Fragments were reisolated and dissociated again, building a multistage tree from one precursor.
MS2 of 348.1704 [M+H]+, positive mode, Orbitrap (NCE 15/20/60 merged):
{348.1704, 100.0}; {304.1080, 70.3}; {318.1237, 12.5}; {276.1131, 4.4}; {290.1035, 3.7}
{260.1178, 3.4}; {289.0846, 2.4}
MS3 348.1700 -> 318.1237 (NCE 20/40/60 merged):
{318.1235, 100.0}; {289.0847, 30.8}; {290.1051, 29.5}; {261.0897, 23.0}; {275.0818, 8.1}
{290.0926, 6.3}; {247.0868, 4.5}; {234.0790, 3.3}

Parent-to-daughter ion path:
C21H22N3O2+ -(C2H6)-> C19H16N3O2+
{"formula": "C21H21N3O2", "name": "Coumarin 30", "smiles": "CCN(CC)c1ccc2cc(-c3nc4ccccc4n3C)c(=O)oc2c1"}
